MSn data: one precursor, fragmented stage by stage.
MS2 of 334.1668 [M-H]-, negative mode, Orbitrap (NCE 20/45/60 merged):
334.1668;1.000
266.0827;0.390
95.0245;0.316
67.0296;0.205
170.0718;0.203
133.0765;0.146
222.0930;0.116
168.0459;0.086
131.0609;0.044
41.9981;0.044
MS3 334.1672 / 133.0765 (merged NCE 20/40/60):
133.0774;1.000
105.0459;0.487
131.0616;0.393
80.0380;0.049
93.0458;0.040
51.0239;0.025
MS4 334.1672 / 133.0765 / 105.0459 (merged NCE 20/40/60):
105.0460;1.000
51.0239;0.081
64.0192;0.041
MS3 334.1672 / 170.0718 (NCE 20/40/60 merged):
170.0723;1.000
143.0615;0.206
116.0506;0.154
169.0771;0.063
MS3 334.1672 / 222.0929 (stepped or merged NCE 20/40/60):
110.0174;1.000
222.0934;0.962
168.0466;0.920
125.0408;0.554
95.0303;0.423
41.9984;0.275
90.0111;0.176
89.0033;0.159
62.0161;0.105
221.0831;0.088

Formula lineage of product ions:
C19H20N5O-, minus C11H11N3O gives C8H9N2-, minus C2H4 gives C6H5N2-
C19H20N5O-, minus C9H12N2O gives C10H8N3-
Molecular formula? C19H21N5O. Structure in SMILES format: OC(c1ncc[nH]1)C1CCN(c2cnc(-c3ccccc3)cn2)CC1.
